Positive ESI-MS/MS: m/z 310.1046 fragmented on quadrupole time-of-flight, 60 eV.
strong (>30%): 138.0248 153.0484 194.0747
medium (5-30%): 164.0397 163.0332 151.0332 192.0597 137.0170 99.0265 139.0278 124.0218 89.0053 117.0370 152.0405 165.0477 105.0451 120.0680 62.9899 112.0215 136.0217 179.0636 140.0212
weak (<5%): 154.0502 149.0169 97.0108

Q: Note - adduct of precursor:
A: [M+H]+
Q: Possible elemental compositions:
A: C16H14F3NO2 (-1.1 ppm), C14H19N3OS2 (+1.2 ppm), C13H21ClFNO2S (+2.5 ppm), C8H17Cl2N9 (-3.5 ppm), C11H12FN7O3 (-4.0 ppm); 50 CHNOPSFCl formulas within 10 ppm
Q: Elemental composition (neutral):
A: C14H19N3OS2
Q: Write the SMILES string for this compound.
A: Cc1nc(N(C)C2CCS(=O)CC2)c2c(C)csc2n1
